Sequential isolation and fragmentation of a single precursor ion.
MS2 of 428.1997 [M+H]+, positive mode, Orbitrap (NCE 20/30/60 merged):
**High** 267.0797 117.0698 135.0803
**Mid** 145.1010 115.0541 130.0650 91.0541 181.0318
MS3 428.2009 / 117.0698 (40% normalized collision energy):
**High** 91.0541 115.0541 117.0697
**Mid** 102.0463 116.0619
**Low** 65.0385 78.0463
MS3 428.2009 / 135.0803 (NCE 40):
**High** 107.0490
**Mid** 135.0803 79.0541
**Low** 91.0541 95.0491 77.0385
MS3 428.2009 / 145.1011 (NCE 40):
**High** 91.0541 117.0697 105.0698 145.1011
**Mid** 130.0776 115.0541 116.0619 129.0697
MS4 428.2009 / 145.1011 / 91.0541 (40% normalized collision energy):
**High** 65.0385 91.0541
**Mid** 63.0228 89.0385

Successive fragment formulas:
C23H30N3O3S+, minus C14H21N3O3S gives C9H9+
C23H30N3O3S+, minus C12H17N3O3S gives C11H13+, minus C4H6 gives C7H7+
1. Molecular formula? C23H29N3O3S
2. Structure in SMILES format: CN(C)S(=O)(=O)c1cccc2c1CCN(C(=O)NCC1(Cc3ccccc3)CC1)C2
